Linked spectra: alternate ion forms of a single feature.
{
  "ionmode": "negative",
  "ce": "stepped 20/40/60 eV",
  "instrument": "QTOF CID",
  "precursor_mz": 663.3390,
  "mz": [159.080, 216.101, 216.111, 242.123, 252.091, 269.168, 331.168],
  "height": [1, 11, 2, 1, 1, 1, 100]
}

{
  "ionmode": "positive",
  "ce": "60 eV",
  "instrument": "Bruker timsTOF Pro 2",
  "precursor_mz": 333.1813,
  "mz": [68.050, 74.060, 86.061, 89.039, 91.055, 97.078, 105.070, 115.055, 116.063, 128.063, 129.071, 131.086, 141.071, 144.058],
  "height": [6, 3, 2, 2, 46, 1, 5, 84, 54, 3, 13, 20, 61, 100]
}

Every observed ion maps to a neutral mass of 332.1731 from 663.3390 as [2M-H]-; 332.1740 from 333.1813 as [M+H]+.
What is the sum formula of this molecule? C18H24N2O4. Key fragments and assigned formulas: from the [2M-H]- precursor, 331.168 C18H23N2O4-; 216.101 C13H14NO2-. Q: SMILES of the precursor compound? Cc1ccccc1C1CC1C(=O)N1CC(O)C(N(C)CC(=O)O)C1. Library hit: 2-{[(4R)-4-hydroxy-1-[2-(2-methylphenyl)cyclopropanecarbonyl]pyrrolidin-3-yl](methyl)amino}acetic acid.
